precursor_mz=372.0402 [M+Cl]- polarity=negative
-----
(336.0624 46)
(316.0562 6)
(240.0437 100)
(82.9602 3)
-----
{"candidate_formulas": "C12H14F3N3O3S (0.0 ppm), C9H21ClFN3O3S2 (+3.3 ppm), C14H15ClF3NO3 (+4.6 ppm); 43 CHNOPSFCl formulas within 5 ppm", "formula": "C12H14F3N3O3S", "precursor_ion": "C12H14ClF3N3O3S-", "fragments": "336.0624 C12H13F3N3O3S-, 316.0562 C12H12F2N3O3S-", "smiles": "Cn1nccc1-c1ccc(CNS(=O)(=O)CCC(F)(F)F)o1", "instrument": "Orbitrap ID-X", "collision_energy": "NCE 20"}
